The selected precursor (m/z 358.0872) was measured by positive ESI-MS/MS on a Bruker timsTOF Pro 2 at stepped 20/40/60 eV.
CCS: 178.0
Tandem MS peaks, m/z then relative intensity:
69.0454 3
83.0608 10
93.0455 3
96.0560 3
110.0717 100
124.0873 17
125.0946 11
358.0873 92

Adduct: [M+H]+
Formula: C14H16FN3O5S
Name: 2-{4-[ethyl(1-methyl-1H-pyrazol-4-yl)sulfamoyl]-2-fluorophenoxy}acetic acid
Smiles: CCN(c1cnn(C)c1)S(=O)(=O)c1ccc(OCC(=O)O)c(F)c1
